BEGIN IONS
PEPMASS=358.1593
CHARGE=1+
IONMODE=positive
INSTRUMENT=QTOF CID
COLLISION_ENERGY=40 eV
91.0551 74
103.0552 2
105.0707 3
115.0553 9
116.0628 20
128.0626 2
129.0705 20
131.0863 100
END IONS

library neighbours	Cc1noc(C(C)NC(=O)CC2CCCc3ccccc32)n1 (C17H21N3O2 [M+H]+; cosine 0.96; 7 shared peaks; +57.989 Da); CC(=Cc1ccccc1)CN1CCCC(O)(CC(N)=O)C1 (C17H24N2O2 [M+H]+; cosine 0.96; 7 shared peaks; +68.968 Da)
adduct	[M+H]+
formula	C19H23N3O2S
name	1-[(2-cyclopropylphenyl)methyl]-4-(pyridine-3-sulfonyl)piperazine
smiles	O=S(=O)(c1cccnc1)N1CCN(Cc2ccccc2C2CC2)CC1
